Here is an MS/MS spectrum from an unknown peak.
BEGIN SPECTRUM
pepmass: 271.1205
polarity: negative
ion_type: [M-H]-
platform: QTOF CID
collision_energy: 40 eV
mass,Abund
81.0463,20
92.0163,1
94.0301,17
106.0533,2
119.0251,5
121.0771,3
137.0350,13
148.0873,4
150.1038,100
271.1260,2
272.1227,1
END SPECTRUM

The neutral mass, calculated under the [M-H]- assumption, is 271.1205 + 1.0073 = 272.1278 Da.
Elemental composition C14H16N4O2 (+1.7 ppm, RDBE 9), picked from 20 formulas within 10 ppm.
The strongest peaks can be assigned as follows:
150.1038 C8H12N3-, loss of C6H3NO2
137.0350 C6H5N2O2-, loss of C8H10N2
119.0251 C6H3N2O-, loss of C8H12N2O
94.0301 C5H4NO-, loss of C9H11N3O
81.0463 C4H5N2-, loss of C10H10N2O2
Cleavage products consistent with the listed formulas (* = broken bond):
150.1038 *N1CCCC(c2ccn[nH]2)C1
137.0350 *N(*)C(=O)c1ccc[nH]c1=O
94.0301 *c1ccc[nH]c1=O
81.0463 *C(*)c1ccn[nH]1
Match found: C14H16N4O2 / O=C(c1ccc[nH]c1=O)N1CCCC(c2ccn[nH]2)C1
